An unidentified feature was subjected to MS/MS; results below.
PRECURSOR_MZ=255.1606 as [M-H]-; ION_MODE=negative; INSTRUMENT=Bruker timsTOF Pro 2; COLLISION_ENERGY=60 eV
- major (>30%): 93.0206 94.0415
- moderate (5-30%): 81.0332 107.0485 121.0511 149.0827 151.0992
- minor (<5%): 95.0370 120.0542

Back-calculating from [M-H]-, 255.1606 + 1.0073 yields a neutral mass of 256.1679 Da.
Accurate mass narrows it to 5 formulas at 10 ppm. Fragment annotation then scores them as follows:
C14H24O4 +1.6 ppm, 72%
C15H20N4 -3.6 ppm, 98%
C15H25FS +6.9 ppm, 0%
C7H21FN6O3 +7.6 ppm, 66%
C12H21FN4O -8.1 ppm, 98%
Candidate C15H20N4 preferred (-3.6 ppm, RDBE 8); candidates such as C12H21FN4O achieve the same coverage only with more heteroatom kinds.
Product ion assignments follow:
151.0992 C7H11N4-, loss of C8H8
149.0827 C7H9N4-, loss of C8H10
121.0511 C5H5N4-, loss of C10H14
107.0485 C5H5N3-, loss of C10H14N
94.0415 C4H4N3-, loss of C11H15N
93.0206 C3HN4-, loss of C12H18
81.0332 C3H3N3-, loss of C12H16N
Annotated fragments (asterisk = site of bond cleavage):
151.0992 *N1CCCCC1c1nc[nH]n1
149.0827 *N1CCCCC1c1nc[nH]n1
107.0485 *CCC(*)c1nc[nH]n1
94.0415 *CC(*)c1nc[nH]n1
Our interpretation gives 1-[(2-methylphenyl)methyl]-2-(1H-1,2,4-triazol-3-yl)piperidine (C15H20N4): Cc1ccccc1CN1CCCCC1c1nc[nH]n1
